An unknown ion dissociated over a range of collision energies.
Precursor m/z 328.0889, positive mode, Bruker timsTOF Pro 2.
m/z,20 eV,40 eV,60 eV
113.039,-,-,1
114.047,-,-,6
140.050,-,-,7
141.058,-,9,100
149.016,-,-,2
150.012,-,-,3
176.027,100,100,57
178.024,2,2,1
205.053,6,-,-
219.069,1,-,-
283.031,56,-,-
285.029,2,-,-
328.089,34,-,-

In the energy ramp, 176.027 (C10H7ClN+) starts as the base peak and 141.058 (C10H7N+) ends as it.
Question: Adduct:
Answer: [M+H]+
Question: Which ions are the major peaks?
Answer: 283.031 C12H12ClN2O2S+, 176.027 C10H7ClN+, 141.058 C10H7N+
Question: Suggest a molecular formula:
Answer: C14H18ClN3O2S
Question: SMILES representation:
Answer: N(CCS(=O)(=O)N(C)C)Cc1ccc(Cl)c2cccnc12
